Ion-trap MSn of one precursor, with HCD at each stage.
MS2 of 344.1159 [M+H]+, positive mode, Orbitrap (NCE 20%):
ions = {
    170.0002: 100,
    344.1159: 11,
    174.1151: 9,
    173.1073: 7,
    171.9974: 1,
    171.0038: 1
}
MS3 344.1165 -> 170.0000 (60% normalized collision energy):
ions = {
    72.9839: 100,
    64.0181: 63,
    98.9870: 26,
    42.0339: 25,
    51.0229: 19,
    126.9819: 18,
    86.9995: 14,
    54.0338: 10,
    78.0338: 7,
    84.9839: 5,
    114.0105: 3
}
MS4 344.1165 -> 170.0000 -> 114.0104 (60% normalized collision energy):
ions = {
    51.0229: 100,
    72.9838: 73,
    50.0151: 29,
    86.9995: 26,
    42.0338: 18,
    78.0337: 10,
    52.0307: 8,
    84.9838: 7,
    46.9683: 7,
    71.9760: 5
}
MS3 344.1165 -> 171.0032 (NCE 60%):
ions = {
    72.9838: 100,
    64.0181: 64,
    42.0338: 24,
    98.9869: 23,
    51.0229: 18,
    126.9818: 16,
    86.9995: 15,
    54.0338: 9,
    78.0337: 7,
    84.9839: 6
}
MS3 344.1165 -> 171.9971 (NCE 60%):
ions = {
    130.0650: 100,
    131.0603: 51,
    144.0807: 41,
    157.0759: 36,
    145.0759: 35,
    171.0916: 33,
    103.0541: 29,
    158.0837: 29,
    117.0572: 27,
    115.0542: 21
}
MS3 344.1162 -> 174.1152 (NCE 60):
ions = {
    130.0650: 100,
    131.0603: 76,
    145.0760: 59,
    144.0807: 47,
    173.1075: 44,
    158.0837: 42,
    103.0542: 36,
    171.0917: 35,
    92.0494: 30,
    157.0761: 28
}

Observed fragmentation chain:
C18H19ClN3O2+ -(C11H14N2)-> C7H5ClNO2+ -(C2O2)-> C5H5ClN+
C18H19ClN3O2+ -(C7H5ClNO2)-> C11H14N2+
- Elemental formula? C18H18ClN3O2
- Deduced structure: COc1ncc(C(=O)N2CCN(C3CC3)c3ccccc32)cc1Cl
